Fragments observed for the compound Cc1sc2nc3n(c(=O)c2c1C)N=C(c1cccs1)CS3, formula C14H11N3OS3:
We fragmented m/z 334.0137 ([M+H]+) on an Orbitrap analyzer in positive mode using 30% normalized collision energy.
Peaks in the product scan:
low (0-5%): m/z 191.0271
mid (5-30%): m/z 225.0149 [C9H9N2OS2+]
high (30-100%): m/z 166.0319; 275.0306; 334.0131 [C14H12N3OS3+]
